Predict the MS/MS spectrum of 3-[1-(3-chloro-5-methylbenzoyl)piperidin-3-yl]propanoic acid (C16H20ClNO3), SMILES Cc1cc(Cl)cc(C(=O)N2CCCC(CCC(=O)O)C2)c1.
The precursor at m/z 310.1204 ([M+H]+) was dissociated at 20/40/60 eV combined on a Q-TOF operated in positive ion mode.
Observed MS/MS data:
89.0388|6 "C7H5+"
98.9999|3
125.0159|43 "C7H6Cl+"
153.0112|100 "C8H6ClO+"
292.1103|4 "C16H19ClNO2+"
310.1204|15 "C16H21ClNO3+"
CCS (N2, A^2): 171.5
